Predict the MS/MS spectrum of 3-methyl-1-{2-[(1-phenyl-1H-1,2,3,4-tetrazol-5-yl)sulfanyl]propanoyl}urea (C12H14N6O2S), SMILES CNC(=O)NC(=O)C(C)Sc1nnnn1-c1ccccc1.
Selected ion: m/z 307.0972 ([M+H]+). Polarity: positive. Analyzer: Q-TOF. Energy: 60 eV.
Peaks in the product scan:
medium	143.061
strong	69.993 [C2NO2+] / 77.039 [C6H5+] / 91.041 / 92.050 / 93.058 / 104.050 / 118.053 / 118.066 / 119.061 / 150.025 / 151.033
